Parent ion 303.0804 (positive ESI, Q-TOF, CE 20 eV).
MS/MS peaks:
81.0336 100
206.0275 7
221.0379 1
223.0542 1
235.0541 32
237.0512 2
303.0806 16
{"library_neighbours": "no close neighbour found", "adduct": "[M+H]+", "neutral_mass": "302.0725", "formula": "C15H14N2O3S", "fragments": "235.0541 C11H11N2O2S+; 206.0275 C10H8NO2S+; 81.0336 C5H5O+", "smiles": "C1CCc2sc3[nH]c(=O)n(Cc4ccco4)c(=O)c3c2C1"}
